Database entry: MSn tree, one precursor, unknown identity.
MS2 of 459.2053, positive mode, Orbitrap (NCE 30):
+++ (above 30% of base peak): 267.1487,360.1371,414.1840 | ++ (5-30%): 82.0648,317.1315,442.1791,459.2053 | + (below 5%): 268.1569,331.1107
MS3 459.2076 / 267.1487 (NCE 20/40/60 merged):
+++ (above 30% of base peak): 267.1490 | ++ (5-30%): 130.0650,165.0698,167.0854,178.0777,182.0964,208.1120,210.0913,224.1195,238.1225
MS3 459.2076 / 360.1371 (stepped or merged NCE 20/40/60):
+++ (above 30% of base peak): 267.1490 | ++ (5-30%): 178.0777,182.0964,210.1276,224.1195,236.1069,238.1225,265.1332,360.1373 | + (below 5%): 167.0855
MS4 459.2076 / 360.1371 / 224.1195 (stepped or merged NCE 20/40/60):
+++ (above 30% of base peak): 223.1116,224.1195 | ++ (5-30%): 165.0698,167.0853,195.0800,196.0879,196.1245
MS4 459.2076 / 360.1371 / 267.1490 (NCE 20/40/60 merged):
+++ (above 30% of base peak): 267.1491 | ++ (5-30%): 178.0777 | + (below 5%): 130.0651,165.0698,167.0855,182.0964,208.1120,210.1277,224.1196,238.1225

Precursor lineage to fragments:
C23H31N4O4S+, minus C5H9NO gives C18H22N3O3S+, minus CH3NO2S gives C17H19N2O+
Q: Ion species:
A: [M+H]+
Q: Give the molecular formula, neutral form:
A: C23H30N4O4S
Q: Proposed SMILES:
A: CCc1ccc(-c2nn(C)c(=O)c3c2CCCC3)cc1S(=O)(=O)N1CCC(C(N)=O)CC1
